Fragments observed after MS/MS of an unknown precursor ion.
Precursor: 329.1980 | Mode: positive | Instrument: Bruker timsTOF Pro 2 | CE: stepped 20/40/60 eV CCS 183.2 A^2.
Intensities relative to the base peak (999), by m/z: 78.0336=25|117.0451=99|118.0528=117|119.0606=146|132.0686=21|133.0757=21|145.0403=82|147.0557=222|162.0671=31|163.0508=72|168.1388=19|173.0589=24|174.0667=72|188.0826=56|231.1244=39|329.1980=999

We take [M+H]+, so the intact neutral weighs 329.1980 - 1.0073 = 328.1907 Da.
There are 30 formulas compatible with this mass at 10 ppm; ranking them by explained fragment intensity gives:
C18H24N4O2 +2.4 ppm, 96%
C13H25ClN8 +5.0 ppm, 77%
C11H21FN10O +7.1 ppm, 73%
C11H24N10S +0.3 ppm, 44%
The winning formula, C18H24N4O2, shows a +2.4 ppm deviation and RDBE 9.
Subformula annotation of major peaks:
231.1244 C12H15N4O+, loss of C6H10O
188.0826 C10H10N3O+, loss of C8H15NO
174.0667 C9H8N3O+, loss of C9H17NO
162.0671 C8H8N3O+, loss of C10H17NO
147.0557 C8H7N2O+, loss of C10H18N2O
145.0403 C8H5N2O+, loss of C10H20N2O
119.0606 C7H7N2+, loss of C11H18N2O2
118.0528 C7H6N2+, loss of C11H19N2O2
117.0451 C7H5N2+, loss of C11H20N2O2
The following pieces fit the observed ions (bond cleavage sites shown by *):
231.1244 *N1CCN(C(=O)c2ccc3nccn3c2)CC1
162.0671 *N(*)C(=O)c1ccc2nccn2c1
147.0557 *C(=O)c1ccc2nccn2c1
145.0403 *C(=O)c1ccc2nccn2c1
It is 1-(4-{imidazo[1,2-a]pyridine-6-carbonyl}piperazin-1-yl)-4-methylpentan-1-one, C18H24N4O2; SMILES string CC(C)CCC(=O)N1CCN(C(=O)c2ccc3nccn3c2)CC1.
